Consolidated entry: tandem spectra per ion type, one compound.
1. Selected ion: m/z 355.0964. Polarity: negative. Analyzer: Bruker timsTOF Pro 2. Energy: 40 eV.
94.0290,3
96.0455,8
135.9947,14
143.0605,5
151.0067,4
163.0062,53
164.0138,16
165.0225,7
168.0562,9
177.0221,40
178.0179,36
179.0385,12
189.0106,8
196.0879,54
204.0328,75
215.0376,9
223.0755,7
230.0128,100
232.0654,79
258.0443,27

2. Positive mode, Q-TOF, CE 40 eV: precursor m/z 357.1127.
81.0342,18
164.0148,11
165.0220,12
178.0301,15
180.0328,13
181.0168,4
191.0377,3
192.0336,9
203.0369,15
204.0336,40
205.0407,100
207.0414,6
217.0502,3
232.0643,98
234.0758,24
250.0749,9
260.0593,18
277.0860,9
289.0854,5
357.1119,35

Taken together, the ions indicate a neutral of 356.1037 from 355.0964 as [M-H]-; 356.1054 from 357.1127 as [M+H]+.
Molecular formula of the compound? C18H17ClN4O2
Assign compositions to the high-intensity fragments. from the [M+H]+ precursor, 260.0593 C13H11ClN3O+, 232.0643 C12H11ClN3+, 204.0336 C10H7ClN3+, 203.0369 C11H8ClN2+, 81.0342 C5H5O+
Inferred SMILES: o1cccc1CNC(=O)C1CCCN1c1ncnc2cc(Cl)ccc12
Any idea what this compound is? 1-(7-chloroquinazolin-4-yl)-N-[(furan-2-yl)methyl]pyrrolidine-2-carboxamide
